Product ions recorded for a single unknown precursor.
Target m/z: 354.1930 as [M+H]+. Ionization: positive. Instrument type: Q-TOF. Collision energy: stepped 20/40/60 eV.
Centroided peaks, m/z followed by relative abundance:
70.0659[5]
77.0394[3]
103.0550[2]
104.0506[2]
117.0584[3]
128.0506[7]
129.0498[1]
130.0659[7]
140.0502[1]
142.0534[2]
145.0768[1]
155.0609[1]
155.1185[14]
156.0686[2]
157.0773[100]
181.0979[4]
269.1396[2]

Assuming [M+H]+, subtracting the adduct gives 354.1930 - 1.0073 = 353.1857 Da for the neutral.
Of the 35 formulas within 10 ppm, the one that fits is C19H23N5O2 (+1.6 ppm, RDBE 11).
My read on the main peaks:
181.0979 C9H13N2O2+, loss of C10H11N3
157.0773 C10H9N2+, loss of C9H15N3O2
155.1185 C8H15N2O+, loss of C11H9N3O
128.0506 C9H6N+, loss of C10H18N4O2
77.0394 C6H5+, loss of C13H19N5O2; phenyl
70.0659 C4H8N+, loss of C15H16N4O2; pyrrolinium (proline/pyrrolidine immonium)
Each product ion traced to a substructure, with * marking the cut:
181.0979 *C(=O)N1CCCC1C(=O)NC1CC1
157.0773 *Cc1cnn(-c2ccccc2)c1
155.1185 *N1CCCC1C(=O)NC1CC1
77.0394 *c1ccccc1
Formula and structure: C19H23N5O2; O=C(NC1CC1)C1CCCN1C(=O)NCc1cnn(-c2ccccc2)c1
